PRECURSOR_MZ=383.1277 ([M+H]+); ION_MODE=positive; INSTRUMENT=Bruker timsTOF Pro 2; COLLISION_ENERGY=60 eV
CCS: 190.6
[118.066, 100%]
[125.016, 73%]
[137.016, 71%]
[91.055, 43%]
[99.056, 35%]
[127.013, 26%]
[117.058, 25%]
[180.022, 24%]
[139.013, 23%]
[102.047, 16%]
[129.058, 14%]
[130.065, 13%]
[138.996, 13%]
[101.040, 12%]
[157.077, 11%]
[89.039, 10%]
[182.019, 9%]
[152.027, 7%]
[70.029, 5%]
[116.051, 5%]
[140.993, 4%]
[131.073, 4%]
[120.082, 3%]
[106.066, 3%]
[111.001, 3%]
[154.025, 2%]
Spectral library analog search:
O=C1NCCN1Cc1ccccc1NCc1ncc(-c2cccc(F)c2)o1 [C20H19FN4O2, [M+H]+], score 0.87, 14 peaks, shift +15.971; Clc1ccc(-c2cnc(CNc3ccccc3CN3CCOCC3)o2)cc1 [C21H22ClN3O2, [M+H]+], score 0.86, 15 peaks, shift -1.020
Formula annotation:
C20H19ClN4O2
Fragment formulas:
125.016 C7H6Cl+, 118.066 C8H8N+, 91.055 C7H7+
Diagnostic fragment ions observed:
125.016 = chlorobenzyl; 91.055 = benzyl/tropylium
RDBE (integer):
13
In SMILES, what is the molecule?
O=C1NCCN1Cc1ccccc1NCc1ncc(-c2ccccc2Cl)o1
